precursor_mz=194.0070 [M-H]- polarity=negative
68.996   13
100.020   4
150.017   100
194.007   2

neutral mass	195.0143
candidate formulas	C12H5NS (0.0 ppm), C6H4F3NO3 (-0.3 ppm)
formula	C6H4F3NO3
rdbe	4
smiles	Cc1noc(C(F)(F)F)c1C(=O)O
instrument	Orbitrap ID-X
collision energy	NCE 15%
